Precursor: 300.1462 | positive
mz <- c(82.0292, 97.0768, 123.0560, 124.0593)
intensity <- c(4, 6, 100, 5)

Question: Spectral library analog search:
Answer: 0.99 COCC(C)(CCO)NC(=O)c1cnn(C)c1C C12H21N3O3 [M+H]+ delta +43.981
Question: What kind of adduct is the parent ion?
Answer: [M+H]+
Question: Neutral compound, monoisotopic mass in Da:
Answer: 299.1382
Question: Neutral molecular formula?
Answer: C15H17N5O2
Question: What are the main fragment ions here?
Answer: 123.0560 C6H7N2O+; 97.0768 C5H9N2+
Question: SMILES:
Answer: Cc1nn(C)cc1C(=O)Nc1cccc(N2CCNC2=O)c1
Question: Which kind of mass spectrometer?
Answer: Bruker timsTOF Pro 2
Question: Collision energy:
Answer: 60 eV
Question: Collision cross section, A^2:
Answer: 165.4
